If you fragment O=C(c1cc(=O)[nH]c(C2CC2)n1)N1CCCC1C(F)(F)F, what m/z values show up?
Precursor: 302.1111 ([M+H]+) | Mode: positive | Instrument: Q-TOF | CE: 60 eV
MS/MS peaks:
68.0132|19, 68.0498|82, 91.0350|18, 103.0347|11, 135.0565|100, 138.0528|10, 140.0691|12
